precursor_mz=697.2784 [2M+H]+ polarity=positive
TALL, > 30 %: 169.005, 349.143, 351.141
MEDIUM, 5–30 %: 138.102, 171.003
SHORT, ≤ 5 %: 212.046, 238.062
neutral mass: 348.1353
formula: C17H21ClN4O2
fragments: 349.143 C17H22ClN4O2+; 169.005 C8H6ClO2+; 138.102 C7H12N3+
smiles: COc1ccc(C(=O)N2CCn3c(C(C)C)nnc3C2C)cc1Cl
instrument: Bruker timsTOF Pro 2
collision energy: 60 eV
ccs: 257.0
